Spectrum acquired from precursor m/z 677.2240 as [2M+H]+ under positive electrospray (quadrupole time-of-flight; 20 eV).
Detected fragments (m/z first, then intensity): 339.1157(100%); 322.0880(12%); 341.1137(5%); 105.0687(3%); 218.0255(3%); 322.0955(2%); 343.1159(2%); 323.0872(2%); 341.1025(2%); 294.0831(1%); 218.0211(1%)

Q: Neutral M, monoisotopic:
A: 338.1089
Q: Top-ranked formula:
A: C19H18N2O2S
Q: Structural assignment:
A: Cc1ccccc1CNC(=O)Cn1cc(-c2ccccc2)sc1=O
